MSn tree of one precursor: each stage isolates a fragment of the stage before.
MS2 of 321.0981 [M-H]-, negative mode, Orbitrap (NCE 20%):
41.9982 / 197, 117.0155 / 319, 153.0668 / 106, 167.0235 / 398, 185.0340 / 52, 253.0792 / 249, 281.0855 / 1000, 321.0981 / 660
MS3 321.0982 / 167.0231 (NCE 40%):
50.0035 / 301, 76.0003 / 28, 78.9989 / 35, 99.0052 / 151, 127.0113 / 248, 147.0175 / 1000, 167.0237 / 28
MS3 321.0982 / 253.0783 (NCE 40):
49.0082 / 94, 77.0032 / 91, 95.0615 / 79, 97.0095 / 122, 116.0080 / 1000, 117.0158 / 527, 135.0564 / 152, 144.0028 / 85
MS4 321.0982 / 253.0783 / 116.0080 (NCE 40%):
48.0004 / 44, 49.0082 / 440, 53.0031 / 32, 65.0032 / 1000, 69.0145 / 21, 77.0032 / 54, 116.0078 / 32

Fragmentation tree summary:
C12H13F4N4O2-, minus C7H10N2O2 gives C5H3F4N2-
formula: C12H14F4N4O2
smiles: Cc1cc(C)n(CC(=O)N2N=C(C(F)F)CC2(O)C(F)F)n1
